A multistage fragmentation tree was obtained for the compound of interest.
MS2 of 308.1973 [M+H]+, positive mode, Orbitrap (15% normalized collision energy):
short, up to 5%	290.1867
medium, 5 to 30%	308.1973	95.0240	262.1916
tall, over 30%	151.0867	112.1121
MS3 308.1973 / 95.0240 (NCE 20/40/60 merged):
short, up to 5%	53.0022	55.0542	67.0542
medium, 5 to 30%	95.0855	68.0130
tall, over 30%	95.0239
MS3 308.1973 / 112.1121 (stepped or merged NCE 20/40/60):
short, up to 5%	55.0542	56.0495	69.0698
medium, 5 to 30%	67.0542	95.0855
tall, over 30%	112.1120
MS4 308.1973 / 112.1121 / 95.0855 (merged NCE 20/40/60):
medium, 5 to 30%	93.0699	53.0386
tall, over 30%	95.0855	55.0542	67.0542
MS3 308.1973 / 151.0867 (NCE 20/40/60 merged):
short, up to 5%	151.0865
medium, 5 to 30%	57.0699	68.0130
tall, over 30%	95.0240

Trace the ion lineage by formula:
C16H26N3O3+, minus C12H23NO2 gives C4H3N2O+
C16H26N3O3+, minus C9H12N2O3 gives C7H14N+, minus H3N gives C7H11+
C16H26N3O3+, minus C8H15NO2 gives C8H11N2O+
Which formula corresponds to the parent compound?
C16H25N3O3
Identify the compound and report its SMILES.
CC(C)(C)n1cc(C(=O)NC2(C(=O)O)CCCCCC2)cn1
